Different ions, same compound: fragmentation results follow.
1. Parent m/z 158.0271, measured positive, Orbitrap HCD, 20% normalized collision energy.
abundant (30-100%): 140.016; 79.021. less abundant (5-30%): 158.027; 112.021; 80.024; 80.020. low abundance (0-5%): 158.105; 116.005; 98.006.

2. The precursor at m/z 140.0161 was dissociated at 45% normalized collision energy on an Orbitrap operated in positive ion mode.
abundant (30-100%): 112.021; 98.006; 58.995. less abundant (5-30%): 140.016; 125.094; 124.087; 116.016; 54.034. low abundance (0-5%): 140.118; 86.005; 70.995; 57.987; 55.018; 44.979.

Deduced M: 157.0198 from 158.0271 as [M+H]+; 157.0194 from 140.0161 as [M+H-H2O]+.
- So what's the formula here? C6H7NO2S
- Determine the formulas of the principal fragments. from the [M+H-H2O]+ precursor, 112.021 C5H6NS+; 98.006 C4H4NS+; 55.018 C3H3O+
- Candidate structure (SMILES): O=C(O)CCc1nccs1
- Name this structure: 3-(2-Thiazolyl)propionic acid
